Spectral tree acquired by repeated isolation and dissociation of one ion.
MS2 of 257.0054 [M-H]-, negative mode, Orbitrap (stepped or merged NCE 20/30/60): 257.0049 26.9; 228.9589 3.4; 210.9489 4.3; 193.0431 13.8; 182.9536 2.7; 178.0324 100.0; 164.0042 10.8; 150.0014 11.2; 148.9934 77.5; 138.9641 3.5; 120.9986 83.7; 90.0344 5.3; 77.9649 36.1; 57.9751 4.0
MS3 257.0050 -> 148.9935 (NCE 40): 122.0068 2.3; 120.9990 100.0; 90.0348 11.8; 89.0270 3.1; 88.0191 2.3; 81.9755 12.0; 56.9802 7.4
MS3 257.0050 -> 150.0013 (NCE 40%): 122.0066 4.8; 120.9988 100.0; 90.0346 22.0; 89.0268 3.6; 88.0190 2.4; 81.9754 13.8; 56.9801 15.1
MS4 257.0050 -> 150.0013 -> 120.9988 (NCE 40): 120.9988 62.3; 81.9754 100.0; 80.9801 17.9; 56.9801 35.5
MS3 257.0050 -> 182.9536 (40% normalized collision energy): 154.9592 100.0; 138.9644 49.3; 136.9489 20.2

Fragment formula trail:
C9H9N2O3S2- -(C2H6NO2S)-> C7H3NOS-
C9H9N2O3S2- -(C2H5NO2S)-> C7H4NOS- -(CHO)-> C6H3NS-
formula	C9H10N2O3S2
class	Benzothiazoles
smiles	CCOc1ccc2nc(S(N)(=O)=O)sc2c1
name	ethoxzolamide
